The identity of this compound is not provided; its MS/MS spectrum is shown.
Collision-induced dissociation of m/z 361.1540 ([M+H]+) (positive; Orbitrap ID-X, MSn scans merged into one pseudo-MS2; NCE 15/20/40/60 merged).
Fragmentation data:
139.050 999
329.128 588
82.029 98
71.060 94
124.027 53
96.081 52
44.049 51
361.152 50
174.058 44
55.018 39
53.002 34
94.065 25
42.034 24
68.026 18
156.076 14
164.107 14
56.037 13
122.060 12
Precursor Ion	C14H25N4O5S+
Formula	C14H24N4O5S
Rdbe	5
Groups	amide, methoxy, sulfonamide, piperidine, pyrazole
Smiles	COc1nn(C)cc1C(=O)NCC1(OC)CCN(S(C)(=O)=O)CC1
